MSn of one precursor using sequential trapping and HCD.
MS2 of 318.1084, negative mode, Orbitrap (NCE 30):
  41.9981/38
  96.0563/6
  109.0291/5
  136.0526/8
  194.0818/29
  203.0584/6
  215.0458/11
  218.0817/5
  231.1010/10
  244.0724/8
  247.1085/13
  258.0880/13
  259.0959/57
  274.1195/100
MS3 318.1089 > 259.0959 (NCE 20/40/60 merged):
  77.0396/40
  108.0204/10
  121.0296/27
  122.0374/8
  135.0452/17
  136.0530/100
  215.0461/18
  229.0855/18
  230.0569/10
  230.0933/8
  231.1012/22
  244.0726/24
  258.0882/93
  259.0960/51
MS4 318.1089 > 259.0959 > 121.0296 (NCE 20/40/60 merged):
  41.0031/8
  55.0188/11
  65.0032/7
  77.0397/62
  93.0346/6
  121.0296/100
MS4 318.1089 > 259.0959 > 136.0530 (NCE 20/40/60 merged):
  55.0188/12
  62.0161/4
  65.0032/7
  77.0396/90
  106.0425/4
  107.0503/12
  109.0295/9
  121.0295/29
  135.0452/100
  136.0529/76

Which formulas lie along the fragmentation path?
C15H16N3O5- -(C2H3O2)-> C13H13N3O3- -(C5H5N3O)-> C8H8O2-
What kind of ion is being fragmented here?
[M-H]-
Which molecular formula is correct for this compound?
C15H17N3O5
Elucidated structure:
COc1cc(C(=O)Nc2cnn(CC(=O)O)c2)cc(OC)c1C
